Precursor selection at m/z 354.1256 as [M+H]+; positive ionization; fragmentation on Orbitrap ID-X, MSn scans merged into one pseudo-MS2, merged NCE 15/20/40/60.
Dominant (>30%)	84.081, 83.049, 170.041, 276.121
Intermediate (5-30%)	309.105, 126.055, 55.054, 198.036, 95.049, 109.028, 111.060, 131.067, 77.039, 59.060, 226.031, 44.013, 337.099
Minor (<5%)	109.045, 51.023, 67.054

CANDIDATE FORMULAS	C16H17F2N3O4 (-1.1 ppm), C7H16F5N9S (+3.9 ppm), C19H19N3O2S (-4.2 ppm), C13H18F3N3O5 (-4.3 ppm), C17H13F2N7 (-4.9 ppm); 42 CHNOPSFCl formulas within 5 ppm
FORMULA	C16H17F2N3O4
SMILES	NC(=O)C1(NC(=O)CN2C(=O)C(F)(F)Oc3ccccc32)CCCC1
